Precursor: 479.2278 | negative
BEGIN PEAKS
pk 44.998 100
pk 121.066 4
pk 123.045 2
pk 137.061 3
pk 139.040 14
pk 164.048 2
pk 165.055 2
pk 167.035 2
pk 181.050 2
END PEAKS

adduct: [M+HCOO]-
candidate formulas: C19H35ClN4O5 (0.0 ppm), C24H34O7 (-2.0 ppm), C21H35FO8 (-4.6 ppm); 55 CHNOPSFCl formulas within 5 ppm
formula: C24H34O7
class: Fatty Acyls / Fatty alcohols
smiles: COc1c(C)c(C(C)(O)C(O)C(C)=CC(C)=CC2(C)OC(C)C3(C)OC23)oc(=O)c1C
name: Verrucosidinol
reported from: Penicillium aurantiogriseum
instrument: Orbitrap ID-X
collision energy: 60% (normalized)
